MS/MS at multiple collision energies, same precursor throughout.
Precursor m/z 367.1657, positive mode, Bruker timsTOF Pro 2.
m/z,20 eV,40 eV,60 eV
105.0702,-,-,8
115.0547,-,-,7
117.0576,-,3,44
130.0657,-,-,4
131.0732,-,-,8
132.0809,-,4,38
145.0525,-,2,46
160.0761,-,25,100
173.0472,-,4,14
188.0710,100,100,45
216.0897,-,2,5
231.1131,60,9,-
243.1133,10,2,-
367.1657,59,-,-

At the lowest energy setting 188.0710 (C11H10NO2+) is the base peak; at the highest, 160.0761 (C10H10NO+) is.
1. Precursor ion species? [M+H]+
2. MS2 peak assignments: 231.1131 C13H15N2O2+, 188.0710 C11H10NO2+, 173.0472 C10H7NO2+, 160.0761 C10H10NO+, 145.0525 C9H7NO+, 132.0809 C9H10N+, 117.0576 C8H7N+
3. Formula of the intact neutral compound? C21H22N2O4
4. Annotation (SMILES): COc1ccc2c(c1)OCCN(C(=O)c1ccc3c(c1)NC(=O)C3(C)C)C2
5. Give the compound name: 6-(8-methoxy-2,3,4,5-tetrahydro-1,4-benzoxazepine-4-carbonyl)-3,3-dimethyl-2,3-dihydro-1H-indol-2-one
